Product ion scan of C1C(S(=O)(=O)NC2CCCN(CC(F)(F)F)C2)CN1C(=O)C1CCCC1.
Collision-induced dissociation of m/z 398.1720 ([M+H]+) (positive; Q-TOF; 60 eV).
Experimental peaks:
m/z (Th),Relative
69.0709,14
83.0111,3
110.0218,20
112.0373,9
124.0375,3
138.0530,22
152.0682,3
164.0683,2
166.0845,100
